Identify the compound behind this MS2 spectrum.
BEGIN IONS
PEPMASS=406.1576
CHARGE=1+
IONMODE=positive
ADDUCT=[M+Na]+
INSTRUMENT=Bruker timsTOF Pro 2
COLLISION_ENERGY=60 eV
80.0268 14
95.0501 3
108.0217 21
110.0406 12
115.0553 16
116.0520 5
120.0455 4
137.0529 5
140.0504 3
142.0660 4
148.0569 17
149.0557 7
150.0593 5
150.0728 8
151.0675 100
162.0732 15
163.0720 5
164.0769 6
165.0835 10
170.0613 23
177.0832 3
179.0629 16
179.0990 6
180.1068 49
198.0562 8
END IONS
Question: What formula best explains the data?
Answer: C18H26FN3O3S
Question: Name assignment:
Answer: 4-{2-[4-(2-fluorophenyl)piperazin-1-yl]-2-oxoethyl}-5-methyl-1lambda6,4-thiazepane-1,1-dione
Question: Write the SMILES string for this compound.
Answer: CC1CCS(=O)(=O)CCN1CC(=O)N1CCN(c2ccccc2F)CC1
